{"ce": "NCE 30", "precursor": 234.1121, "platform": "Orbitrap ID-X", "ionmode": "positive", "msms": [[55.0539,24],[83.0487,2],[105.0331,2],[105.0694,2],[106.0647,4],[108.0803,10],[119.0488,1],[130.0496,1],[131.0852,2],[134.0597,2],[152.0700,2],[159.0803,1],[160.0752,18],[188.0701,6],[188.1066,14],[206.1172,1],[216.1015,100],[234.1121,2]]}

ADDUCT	[M+H]+
NEUTRAL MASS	233.1052
FORMULA	C13H15NO3
FRAGMENTS	216.1015 C13H14NO2+, 188.1066 C12H14NO+, 160.0752 C10H10NO+, 108.0803 C7H10N+, 55.0539 C4H7+
NEUTRAL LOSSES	H2O (water) to 216.1015, CH2O2 (formic acid (or H2O + CO)) to 188.1066
SMILES	Cc1ccc(NC(=O)C2CCC2)cc1C(=O)O
NAME	5-(Cyclobutanecarboxamido)-2-methylbenzoic acid
